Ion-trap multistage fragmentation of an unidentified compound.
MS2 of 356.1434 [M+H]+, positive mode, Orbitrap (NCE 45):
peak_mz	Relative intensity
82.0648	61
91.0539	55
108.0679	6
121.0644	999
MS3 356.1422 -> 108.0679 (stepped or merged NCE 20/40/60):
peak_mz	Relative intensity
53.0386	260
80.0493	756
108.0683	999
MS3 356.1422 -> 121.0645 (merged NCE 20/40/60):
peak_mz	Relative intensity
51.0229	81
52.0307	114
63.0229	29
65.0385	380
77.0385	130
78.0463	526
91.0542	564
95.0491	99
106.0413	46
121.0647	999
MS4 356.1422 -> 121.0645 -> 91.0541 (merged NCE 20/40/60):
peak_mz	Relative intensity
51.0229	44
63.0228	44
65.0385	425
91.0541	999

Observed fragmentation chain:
C19H22N3O2S+ -(C13H14NO2S)-> C6H8N2+
C19H22N3O2S+ -(C11H13N3OS)-> C8H9O+ -(CH2O)-> C7H7+
1. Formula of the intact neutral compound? C19H21N3O2S
2. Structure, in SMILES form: C1CC(c2nnc(-c3ccsc3)o2)CCN1Cc1cccc(OC)c1
